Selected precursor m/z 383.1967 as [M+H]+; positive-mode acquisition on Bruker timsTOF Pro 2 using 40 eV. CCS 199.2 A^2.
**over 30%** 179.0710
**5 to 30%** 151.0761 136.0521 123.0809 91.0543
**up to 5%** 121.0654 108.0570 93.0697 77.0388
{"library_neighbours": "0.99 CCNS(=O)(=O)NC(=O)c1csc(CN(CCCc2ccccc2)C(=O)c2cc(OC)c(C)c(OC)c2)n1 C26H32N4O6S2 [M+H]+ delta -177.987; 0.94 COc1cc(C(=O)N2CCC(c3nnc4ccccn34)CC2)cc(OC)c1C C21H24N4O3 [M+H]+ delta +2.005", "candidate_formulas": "C22H26N2O4 (+0.4 ppm), C21H31ClO4 (-4.4 ppm), C23H24F2N2O (+9.8 ppm); 72 CHNOPSFCl formulas within 10 ppm", "formula": "C22H26N2O4", "fragments": "179.0710 C10H11O3+; 151.0761 C9H11O2+; 136.0521 C8H8O2+; 123.0809 C8H11O+; 91.0543 C7H7+", "groups": "amide; methoxy; benzene ring; piperidine", "name": "1-(3,5-dimethoxy-4-methylbenzoyl)-N-phenylpiperidine-4-carboxamide", "smiles": "COc1cc(C(=O)N2CCC(C(=O)Nc3ccccc3)CC2)cc(OC)c1C"}
